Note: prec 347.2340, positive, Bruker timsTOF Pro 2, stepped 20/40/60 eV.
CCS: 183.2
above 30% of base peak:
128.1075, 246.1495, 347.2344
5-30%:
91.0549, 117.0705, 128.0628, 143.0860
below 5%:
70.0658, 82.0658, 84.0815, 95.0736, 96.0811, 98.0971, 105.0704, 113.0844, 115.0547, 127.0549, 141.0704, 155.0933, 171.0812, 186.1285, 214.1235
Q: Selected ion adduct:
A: [M+H]+
Q: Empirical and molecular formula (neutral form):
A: C20H30N2O3
Q: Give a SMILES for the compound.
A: COC(=O)C1CC(c2ccccc2)CN(CCN2CCOC(C)C2)C1
